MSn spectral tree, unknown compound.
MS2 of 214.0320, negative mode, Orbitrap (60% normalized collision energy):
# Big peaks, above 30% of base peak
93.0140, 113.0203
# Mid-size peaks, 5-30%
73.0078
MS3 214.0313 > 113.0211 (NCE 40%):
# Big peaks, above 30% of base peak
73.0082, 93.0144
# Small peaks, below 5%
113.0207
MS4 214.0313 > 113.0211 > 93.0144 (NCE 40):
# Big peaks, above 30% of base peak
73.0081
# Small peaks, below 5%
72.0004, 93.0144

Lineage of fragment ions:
C9H6F2NO3- -(C3H3NO3)-> C6H3F2- -(FH)-> C6H2F-
{"adduct": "[M-H]-", "formula": "C9H7F2NO3", "smiles": "O=C(O)CNC(=O)c1ccc(F)c(F)c1"}
